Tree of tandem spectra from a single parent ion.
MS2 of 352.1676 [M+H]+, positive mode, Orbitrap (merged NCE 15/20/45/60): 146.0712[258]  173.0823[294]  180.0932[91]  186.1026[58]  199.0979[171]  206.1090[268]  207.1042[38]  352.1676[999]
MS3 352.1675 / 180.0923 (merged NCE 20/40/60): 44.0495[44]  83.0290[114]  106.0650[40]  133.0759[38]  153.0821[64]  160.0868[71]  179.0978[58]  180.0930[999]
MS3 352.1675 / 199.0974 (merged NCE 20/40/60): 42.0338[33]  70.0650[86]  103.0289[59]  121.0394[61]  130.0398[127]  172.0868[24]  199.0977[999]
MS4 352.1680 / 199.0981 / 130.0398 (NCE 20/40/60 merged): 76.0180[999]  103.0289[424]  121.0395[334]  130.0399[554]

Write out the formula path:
C18H19FN7+, minus C9H8N4 gives C9H11FN3+
C18H19FN7+, minus C7H8FN3 gives C11H11N4+, minus C4H7N gives C7H4N3+
1. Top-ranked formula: C18H18FN7
2. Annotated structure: Fc1c(C2CC2)ncnc1N1CCN(c2ncnc3cnccc23)CC1
